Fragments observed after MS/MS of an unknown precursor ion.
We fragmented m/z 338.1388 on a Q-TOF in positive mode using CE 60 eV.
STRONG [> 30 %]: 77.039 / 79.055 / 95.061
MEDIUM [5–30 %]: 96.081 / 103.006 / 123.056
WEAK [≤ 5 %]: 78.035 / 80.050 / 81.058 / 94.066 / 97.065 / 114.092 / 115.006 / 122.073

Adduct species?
[M+H]+
What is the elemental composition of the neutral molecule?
C15H20ClN5O2
Detected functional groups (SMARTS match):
amide; alcohol; pyrazole; aryl chloride
Tentative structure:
Cc1cc(CC(=O)NC2CC(Cn3cc(Cl)cn3)CC2O)n[nH]1
